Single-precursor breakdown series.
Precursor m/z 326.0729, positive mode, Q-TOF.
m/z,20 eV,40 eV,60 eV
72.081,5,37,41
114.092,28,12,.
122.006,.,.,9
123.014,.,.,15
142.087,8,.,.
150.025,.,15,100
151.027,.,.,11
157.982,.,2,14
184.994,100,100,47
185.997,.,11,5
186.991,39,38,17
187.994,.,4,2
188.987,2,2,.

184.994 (C7H6ClN2S+) is most intense at low collision energy but is overtaken by 150.025 (C7H6N2S+) at high collision energy.
{"adduct": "[M+H]+", "fragments": "184.994 C7H6ClN2S+; 150.025 C7H6N2S+; 114.092 C6H12NO+; 72.081 C4H10N+", "formula": "C14H16ClN3O2S", "name": "N-(6-chloro-1,3-benzothiazol-2-yl)-2-acetamido-3-methylbutanamide", "smiles": "CC(=O)NC(C(=O)Nc1nc2ccc(Cl)cc2s1)C(C)C"}
